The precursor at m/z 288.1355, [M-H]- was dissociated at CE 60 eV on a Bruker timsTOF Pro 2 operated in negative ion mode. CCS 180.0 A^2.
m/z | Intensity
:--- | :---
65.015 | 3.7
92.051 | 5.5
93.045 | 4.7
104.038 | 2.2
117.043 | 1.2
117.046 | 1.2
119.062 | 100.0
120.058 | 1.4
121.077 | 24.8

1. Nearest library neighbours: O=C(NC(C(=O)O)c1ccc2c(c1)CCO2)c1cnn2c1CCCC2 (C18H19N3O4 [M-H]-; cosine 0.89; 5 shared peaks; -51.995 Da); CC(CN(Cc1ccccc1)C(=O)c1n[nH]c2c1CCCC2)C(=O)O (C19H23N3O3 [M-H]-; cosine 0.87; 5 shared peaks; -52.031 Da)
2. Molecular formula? C15H19N3O3
3. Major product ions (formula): 121.077 C7H9N2-; 119.062 C7H7N2-; 93.045 C5H5N2-; 92.051 C6H6N-; 65.015 C3HN2-
4. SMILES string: O=C(NC1CC(C(=O)O)C2CC12)c1cc2n(n1)CCCC2
